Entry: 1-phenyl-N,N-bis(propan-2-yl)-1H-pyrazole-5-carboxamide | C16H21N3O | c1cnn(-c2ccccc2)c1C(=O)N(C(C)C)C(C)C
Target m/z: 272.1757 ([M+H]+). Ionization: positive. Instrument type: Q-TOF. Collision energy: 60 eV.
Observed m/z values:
77.039/1000 = C6H5+,91.055/977,116.050/527,118.066/446,117.058/409,
89.039/302,145.077/262 = C9H9N2+,142.053/193 = C9H6N2+,104.050/162,171.056/154 = C10H7N2O+,
94.040/149,128.050/140 = C9H6N+
